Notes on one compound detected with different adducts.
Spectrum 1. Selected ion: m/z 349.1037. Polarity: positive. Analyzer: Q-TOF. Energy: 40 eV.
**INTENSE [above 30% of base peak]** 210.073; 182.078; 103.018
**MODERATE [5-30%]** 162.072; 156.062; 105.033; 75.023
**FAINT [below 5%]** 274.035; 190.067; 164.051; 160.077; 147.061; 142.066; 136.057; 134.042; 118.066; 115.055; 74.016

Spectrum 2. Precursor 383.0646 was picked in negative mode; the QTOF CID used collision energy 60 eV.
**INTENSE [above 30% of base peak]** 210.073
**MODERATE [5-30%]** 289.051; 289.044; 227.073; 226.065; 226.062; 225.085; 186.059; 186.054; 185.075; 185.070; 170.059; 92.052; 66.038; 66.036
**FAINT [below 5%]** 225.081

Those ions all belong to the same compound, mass 348.0964 from 349.1037 as [M+H]+; 348.0952 from 383.0646 as [M+Cl]-.
Molecular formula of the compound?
C14H18F2N2O4S
Annotate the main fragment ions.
from the [M+Cl]- precursor, 210.073 C11H10F2NO-; 186.059 C8H12NO2S-
SMILES:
CC(O)CNS(=O)(=O)c1ccc(C(=O)N2CC(F)C(F)C2)cc1
